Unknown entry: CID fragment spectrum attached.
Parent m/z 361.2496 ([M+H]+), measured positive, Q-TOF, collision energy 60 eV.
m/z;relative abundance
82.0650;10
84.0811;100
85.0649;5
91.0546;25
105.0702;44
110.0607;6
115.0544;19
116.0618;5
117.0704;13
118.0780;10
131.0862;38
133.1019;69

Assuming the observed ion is [M+H]+, M is 361.2496 - 1.0073 = 360.2423 Da.
Taking C21H32N2O3 from the 20 candidates at 10 ppm (+2.9 ppm error, RDBE 7).
Assign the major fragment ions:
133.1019 C10H13+, loss of C11H20N2O3
131.0862 C10H11+, loss of C11H22N2O3
105.0702 C8H9+, loss of C13H24N2O3
91.0546 C7H7+, loss of C14H26N2O3; benzyl/tropylium
84.0811 C5H10N+, loss of C16H23NO3; tetrahydropyridinium (piperidine type)
Give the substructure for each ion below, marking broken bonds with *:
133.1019 *CCc1c(C)cccc1C
131.0862 *CCc1c(C)cccc1C
105.0702 *c1c(C)cccc1C
84.0811 *C1CCN(*)CC1
Solution: N-[2-(2,6-dimethylphenyl)ethyl]-4-[(oxolan-2-yl)methoxy]piperidine-1-carboxamide (C21H32N2O3), SMILES Cc1cccc(C)c1CCNC(=O)N1CCC(OCC2CCCO2)CC1.
